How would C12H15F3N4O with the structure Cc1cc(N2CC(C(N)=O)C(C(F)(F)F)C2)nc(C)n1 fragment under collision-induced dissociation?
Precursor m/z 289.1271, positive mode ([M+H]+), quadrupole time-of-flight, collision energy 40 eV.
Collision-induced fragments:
strong (>30%): 289.128 176.119
medium (5-30%): 272.102 244.107 166.048 138.054 136.088
weak (<5%): 271.118 260.102 224.101 207.075 178.048 154.049 124.088 108.069
